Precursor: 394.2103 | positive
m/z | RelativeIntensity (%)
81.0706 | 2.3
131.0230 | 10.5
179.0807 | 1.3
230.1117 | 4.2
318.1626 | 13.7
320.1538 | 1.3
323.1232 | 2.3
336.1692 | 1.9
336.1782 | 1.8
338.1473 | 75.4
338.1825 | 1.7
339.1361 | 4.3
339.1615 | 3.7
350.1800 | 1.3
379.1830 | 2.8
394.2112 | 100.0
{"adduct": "[M+Na]+", "neutral_mass": "371.2209", "formula": "C21H29N3O3", "smiles": "COc1ccc(C2CCCN2C(=O)c2cc(C)n(C(C)(C)C)n2)cc1OC", "instrument": "Bruker timsTOF Pro 2", "collision_energy": "40 eV", "ccs": "201.0"}
